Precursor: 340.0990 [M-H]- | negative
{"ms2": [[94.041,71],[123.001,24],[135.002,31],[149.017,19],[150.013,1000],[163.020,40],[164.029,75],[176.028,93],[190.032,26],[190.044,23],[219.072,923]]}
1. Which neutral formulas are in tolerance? C15H15N7OS (+1.2 ppm), C12H13F2N7O3 (+4.3 ppm), C19H19NO3S (-6.7 ppm); 73 CHNOPSFCl formulas within 10 ppm
2. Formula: C15H15N7OS
3. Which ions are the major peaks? 219.072 C10H11N4S-, 176.028 C8H6N3S-, 164.029 C7H6N3S-, 150.013 C6H4N3S-, 135.002 C6H3N2S-, 94.041 C4H4N3-
4. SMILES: O=C(Nc1ccncn1)N1CCN(c2ncnc3sccc23)CC1
5. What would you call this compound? N-(pyrimidin-4-yl)-4-{thieno[2,3-d]pyrimidin-4-yl}piperazine-1-carboxamide
6. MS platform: Bruker timsTOF Pro 2
7. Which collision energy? 40 eV
8. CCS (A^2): 185.1
